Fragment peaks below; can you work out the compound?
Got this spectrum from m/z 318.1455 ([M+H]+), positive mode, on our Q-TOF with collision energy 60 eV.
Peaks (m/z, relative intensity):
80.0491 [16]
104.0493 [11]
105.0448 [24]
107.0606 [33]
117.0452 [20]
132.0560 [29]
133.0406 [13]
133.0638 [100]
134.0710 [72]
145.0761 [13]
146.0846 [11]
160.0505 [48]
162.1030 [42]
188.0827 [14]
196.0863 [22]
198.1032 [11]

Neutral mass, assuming [M+H]+: 318.1455 - 1.0073 = 317.1382 Da.
41 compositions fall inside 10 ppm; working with C16H19N3O4 (+2.1 ppm; RDBE 9).
Given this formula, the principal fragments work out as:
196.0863 C12H10N3+, loss of C4H10O4
162.1030 C9H12N3+, loss of C7H8O4
160.0505 C8H6N3O+, loss of C8H14O3
134.0710 C7H8N3+, loss of C9H12O4
132.0560 C7H6N3+, loss of C9H14O4
117.0452 C7H5N2+, loss of C9H15NO4
80.0491 C5H6N+, loss of C11H14N2O4
Substructure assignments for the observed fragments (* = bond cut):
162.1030 *Nc1ccc2cnn(CC)c2c1
160.0505 *C(=O)Nc1ccc2cnn(*)c2c1
134.0710 *Nc1ccc2cnn(*)c2c1
132.0560 *Nc1ccc2cnn(*)c2c1
In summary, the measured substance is CCn1ncc2ccc(NC(=O)C3(C(=O)O)CCOCC3)cc21, of composition C16H19N3O4.
